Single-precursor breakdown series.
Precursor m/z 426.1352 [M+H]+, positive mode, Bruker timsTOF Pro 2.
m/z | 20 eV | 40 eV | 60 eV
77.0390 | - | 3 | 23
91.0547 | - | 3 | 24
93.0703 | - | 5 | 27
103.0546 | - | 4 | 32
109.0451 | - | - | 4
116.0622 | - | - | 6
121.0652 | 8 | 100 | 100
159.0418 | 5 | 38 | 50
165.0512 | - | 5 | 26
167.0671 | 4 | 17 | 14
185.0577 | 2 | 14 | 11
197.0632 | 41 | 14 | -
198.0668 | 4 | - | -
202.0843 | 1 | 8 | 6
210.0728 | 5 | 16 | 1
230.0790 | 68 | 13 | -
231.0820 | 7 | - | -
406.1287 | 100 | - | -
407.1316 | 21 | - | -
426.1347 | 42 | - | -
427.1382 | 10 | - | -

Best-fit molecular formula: C21H22F3NO3S. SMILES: CCS(=O)(=O)c1ccc(C(C)NC(=O)C2(c3ccc(C(F)(F)F)cc3)CC2)cc1.
